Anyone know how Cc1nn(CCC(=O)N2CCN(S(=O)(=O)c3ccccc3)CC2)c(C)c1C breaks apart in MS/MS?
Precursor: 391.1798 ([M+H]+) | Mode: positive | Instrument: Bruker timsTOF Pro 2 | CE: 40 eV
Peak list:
mz,intensity,formula
83.0605,22,C4H7N2+
111.0921,999,C6H11N2+
123.0922,103,C7H11N2+
165.1027,632,C9H13N2O+
227.0857,285,
239.0855,23,
281.0957,72,C13H17N2O3S+
CCS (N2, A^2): 184.7
